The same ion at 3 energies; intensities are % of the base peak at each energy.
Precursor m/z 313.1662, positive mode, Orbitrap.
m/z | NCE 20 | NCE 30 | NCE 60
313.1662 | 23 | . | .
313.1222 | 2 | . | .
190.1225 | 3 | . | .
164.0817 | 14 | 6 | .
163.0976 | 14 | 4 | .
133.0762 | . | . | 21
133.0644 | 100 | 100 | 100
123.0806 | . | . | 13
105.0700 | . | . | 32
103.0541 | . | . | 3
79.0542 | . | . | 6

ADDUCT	[M+H]+
FORMULA	C17H20N4O2
NAME	N-{3-[(3,4-dimethylbenzoyl)amino]propyl}-2-pyrazinecarboxamide
SMILES	O=C(NCCCNC(=O)c1cnccn1)c1ccc(C)c(C)c1
